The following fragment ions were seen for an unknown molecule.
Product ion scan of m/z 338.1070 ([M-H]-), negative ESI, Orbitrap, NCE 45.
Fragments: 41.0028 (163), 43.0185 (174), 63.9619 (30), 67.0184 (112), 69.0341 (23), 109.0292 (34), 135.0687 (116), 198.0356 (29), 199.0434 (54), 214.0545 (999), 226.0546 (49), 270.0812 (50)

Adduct [M-H]- -> M = 338.1070 + 1.0073 = 339.1143 Da
Taking C16H21NO5S from the 33 candidates at 5 ppm (+0.7 ppm error, RDBE 7).
Can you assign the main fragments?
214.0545 C9H12NO3S-, loss of C7H8O2
199.0434 C9H11O3S-, loss of C7H9NO2
67.0184 C4H3O-, loss of C12H17NO4S
43.0185 C2H3O-, loss of C14H17NO4S
41.0028 C2HO-, loss of C14H19NO4S
Final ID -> COc1cc(C)c(C)cc1S(=O)(=O)NCCC(O)c1ccco1 | C16H21NO5S
